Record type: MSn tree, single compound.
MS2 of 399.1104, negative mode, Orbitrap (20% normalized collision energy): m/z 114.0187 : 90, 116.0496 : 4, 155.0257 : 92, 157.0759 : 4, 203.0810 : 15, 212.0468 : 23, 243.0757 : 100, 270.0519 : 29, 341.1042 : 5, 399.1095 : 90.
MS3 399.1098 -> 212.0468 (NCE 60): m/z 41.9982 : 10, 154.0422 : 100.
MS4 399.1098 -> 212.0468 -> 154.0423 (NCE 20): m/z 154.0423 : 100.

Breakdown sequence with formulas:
C21H20ClN2O4- -(C11H9NO2)-> C10H11ClNO2- -(C2H2O2)-> C8H9ClN-
Precursor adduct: [M-H]-. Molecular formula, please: C21H21ClN2O4. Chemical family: Organic acids and derivatives / Carboxylic acids and derivatives. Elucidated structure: Cc1cc(OCC(=O)NC(Cc2c[nH]c3ccccc23)C(=O)O)cc(C)c1Cl.
